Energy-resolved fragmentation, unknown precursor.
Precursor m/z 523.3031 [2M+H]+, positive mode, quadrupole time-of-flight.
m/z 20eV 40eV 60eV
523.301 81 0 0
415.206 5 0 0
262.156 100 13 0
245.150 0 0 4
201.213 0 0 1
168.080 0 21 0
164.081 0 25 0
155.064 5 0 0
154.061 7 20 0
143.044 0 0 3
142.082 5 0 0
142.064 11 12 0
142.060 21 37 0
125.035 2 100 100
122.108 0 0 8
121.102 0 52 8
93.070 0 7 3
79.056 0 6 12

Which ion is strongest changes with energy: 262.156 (C14H20N3O2+) at the low end, 125.035 (C5H5N2O2+) at the high end.
FORMULA	C14H19N3O2
SMILES	COc1cc(C(=O)N2CC3(CCC3)C2C2CC2)n[nH]1
